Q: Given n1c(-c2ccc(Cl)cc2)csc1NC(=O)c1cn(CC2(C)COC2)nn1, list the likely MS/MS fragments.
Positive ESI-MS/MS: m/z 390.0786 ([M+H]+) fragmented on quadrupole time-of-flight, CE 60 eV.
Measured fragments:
94.0652 20 | 125.0157 18 | 133.0108 33 | 134.0189 100 | 149.0301 17 | 159.0143 24 | 167.9800 45 | 168.9871 28 | 195.9987 20 | 223.0101 42 | 235.0098 18 | 236.9894 47.
